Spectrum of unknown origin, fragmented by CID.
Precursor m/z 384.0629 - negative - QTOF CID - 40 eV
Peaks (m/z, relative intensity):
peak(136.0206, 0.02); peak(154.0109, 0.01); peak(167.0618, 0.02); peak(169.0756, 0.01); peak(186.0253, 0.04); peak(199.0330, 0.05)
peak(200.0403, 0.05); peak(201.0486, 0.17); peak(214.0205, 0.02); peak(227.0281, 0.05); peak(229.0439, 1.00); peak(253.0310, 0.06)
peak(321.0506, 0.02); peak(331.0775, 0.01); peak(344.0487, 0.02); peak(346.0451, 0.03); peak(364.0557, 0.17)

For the [M-H]- case the neutral comes to 384.0629 + 1.0073 = 385.0702 Da.
Mass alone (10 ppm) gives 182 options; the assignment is C19H13F2N3O2S, error +1.4 ppm, RDBE 14.
Main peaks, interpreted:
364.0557 C19H11FN3O2S-, loss of hydrogen fluoride (FH)
229.0439 C12H9N2OS-, loss of C7H3F2NO
227.0281 C12H7N2OS-, loss of C7H5F2NO
186.0253 C10H6N2S-, loss of C9H6F2NO2
Bond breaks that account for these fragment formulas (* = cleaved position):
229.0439 *c1sc2nc(-c3ccco3)nc(C)c2c1C
227.0281 *c1sc2nc(-c3ccco3)nc(C)c2c1C
These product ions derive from c1coc(-c2nc(C)c3c(C)c(C(=O)Nc4ccc(F)cc4F)sc3n2)c1, molecular formula C19H13F2N3O2S.
